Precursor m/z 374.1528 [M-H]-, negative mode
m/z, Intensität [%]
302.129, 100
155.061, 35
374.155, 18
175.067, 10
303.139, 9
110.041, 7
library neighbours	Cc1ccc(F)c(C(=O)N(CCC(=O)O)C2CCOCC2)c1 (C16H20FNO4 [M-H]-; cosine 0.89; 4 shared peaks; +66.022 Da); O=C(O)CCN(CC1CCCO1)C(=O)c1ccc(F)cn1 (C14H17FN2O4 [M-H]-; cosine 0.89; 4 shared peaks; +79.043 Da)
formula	C19H22FN3O4
smiles	Cc1c(C(=O)N(CCC(=O)O)C2CCOCC2)cnn1-c1ccccc1F
instrument	Bruker timsTOF Pro 2
collision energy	stepped 20/40/60 eV
ccs	199.0
